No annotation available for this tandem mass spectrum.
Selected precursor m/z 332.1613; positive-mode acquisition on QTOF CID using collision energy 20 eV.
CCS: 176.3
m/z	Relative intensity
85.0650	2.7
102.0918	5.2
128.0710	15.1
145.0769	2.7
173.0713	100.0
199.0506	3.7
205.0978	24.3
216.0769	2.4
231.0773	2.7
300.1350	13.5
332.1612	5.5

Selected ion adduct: [M+H]+
Which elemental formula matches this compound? C17H21N3O4
Write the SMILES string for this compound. COC(=O)c1c(NC(=O)N2CCCC2CO)c2ccccc2n1C
